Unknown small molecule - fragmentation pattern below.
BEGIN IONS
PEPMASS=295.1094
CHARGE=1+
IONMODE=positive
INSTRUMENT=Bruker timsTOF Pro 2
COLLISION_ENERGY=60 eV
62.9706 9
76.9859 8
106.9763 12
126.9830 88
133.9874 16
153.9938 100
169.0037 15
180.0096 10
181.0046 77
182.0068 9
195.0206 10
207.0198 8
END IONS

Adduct [M+H]+ -> M = 295.1094 - 1.0073 = 294.1021 Da
A 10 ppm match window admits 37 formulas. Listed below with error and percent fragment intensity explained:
C11H20Cl2N4O +2.4 ppm, 89%
C12H17F3N2OS +2.6 ppm, 98%
C10H20ClN4O2P +3.0 ppm, 89%
C9H16ClFN6O2 +4.7 ppm, 89%
C12H15ClN6O +8.6 ppm, 93%
The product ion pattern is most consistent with C12H17F3N2OS (mass error +2.6 ppm, RDBE 4).
The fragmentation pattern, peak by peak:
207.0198 C7H6F3N2S+, loss of C5H12O
195.0206 C6H6F3N2S+, loss of C6H12O
181.0046 C5H4F3N2S+, loss of C7H14O
180.0096 C6H5F3NS+, loss of C6H13NO
169.0037 C4H4F3N2S+, loss of C8H14O
153.9938 C4H3F3NS+, loss of C8H15NO
133.9874 C4H2F2NS+, loss of C8H16FNO
Cleaved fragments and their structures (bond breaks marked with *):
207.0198 *CCN(C*)c1ncc(C(F)(F)F)s1
169.0037 *N(*)c1ncc(C(F)(F)F)s1
153.9938 *c1ncc(C(F)(F)F)s1
Record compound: 6,6-dimethyl-1-[5-(trifluoromethyl)-1,3-thiazol-2-yl]azepan-4-ol [C12H17F3N2OS] OC1CCN(c2ncc(C(F)(F)F)s2)CC(C)(C)C1
